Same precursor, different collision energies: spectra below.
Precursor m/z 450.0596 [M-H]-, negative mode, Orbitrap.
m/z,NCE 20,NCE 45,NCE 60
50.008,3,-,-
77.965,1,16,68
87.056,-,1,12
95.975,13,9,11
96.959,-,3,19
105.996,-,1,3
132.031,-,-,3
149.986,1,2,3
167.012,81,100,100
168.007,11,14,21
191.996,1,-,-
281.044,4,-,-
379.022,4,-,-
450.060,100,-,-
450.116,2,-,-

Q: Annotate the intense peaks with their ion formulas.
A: 96.959 HO4S-; 95.975 H2NO3S-; 87.056 C3H7N2O-; 77.965 NO2S-
Q: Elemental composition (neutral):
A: C13H18ClN7O7S
Q: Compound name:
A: Ascamycin
Q: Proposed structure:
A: CC(N)C(=O)NS(=O)(=O)OCC1OC(n2cnc3c(N)nc(Cl)nc32)C(O)C1O
